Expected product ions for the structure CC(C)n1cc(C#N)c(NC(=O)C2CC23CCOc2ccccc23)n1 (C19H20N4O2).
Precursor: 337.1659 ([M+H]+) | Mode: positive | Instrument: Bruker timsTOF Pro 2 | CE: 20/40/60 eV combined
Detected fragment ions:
77.039: 7
91.055: 15
109.051: 33
115.055: 28
117.070: 10
131.050: 13
131.086: 28
141.070: 35
144.058: 28
145.065: 42
146.110: 9
151.060: 10
151.098: 24
159.081: 52
161.133: 39
169.065: 21
187.076: 100
295.119: 12
319.155: 9
337.166: 52
